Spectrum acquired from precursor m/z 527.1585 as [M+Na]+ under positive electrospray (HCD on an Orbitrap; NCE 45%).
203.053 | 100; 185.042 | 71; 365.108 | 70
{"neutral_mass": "504.1690", "formula": "C18H32O16", "fragments": "365.108 C14H21O11+, 203.053 C6H12NaO6+, 185.042 C6H10NaO5+", "class": "Organic oxygen compounds > Organooxygen compounds > Carbohydrates and carbohydrate conjugates", "groups": "alcohol, glycoside", "name": "Melezitose", "smiles": "OC1C(CO)OC(OC2C(O)C(CO)OC2(CO)OC2OC(CO)C(O)C(O)C2O)C(O)C1O"}
